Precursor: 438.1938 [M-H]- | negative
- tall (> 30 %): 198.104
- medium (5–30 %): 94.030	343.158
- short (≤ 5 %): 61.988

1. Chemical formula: C26H25N5O2
2. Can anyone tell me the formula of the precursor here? C26H24N5O2-
3. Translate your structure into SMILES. O=C(Nc1cc(C2CC2)nn1-c1ccccc1)NC(Cn1ccccc1=O)c1ccccc1
4. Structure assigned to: 3-(3-cyclopropyl-1-phenyl-1H-pyrazol-5-yl)-1-[2-(2-oxo-1,2-dihydropyridin-1-yl)-1-phenylethyl]urea
5. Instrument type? Orbitrap ID-X
6. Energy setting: 20% (normalized)
